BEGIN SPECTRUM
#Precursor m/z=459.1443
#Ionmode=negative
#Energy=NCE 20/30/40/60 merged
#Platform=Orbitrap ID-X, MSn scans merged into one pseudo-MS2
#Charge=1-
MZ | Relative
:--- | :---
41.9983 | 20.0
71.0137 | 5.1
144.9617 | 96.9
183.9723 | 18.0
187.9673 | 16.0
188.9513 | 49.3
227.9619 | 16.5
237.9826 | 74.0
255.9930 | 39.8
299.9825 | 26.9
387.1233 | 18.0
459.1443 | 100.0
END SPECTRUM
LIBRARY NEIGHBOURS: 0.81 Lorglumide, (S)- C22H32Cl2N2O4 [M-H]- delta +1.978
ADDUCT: [M-H]-
FORMULA: C21H30Cl2N2O5
PRECURSOR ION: C21H29Cl2N2O5-
FRAGMENTS: 299.9825 C12H8Cl2NO4-; 255.9930 C11H8Cl2NO2-; 237.9826 C11H6Cl2NO-; 144.9617 C6H3Cl2-; 41.9983 CNO-
SMILES: CCCCCN(CCCOC)C(=O)C(CCC(=O)O)NC(=O)c1ccc(Cl)c(Cl)c1
NAME: Loxiglumide
